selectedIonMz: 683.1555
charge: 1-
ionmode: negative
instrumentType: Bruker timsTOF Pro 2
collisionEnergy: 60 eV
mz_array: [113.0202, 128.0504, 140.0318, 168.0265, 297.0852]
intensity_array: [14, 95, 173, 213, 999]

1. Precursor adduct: [2M-H]-
2. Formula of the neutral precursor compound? C18H12F2N2O3
3. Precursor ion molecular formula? C36H23F4N4O6-
4. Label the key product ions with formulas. 168.0265 C8H4F2NO-, 140.0318 C7H4F2N-, 128.0504 C9H6N-
5. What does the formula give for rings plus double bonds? 13
6. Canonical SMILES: O=C(NC(C(=O)O)c1ccc(F)c(F)c1)c1ccc2ncccc2c1
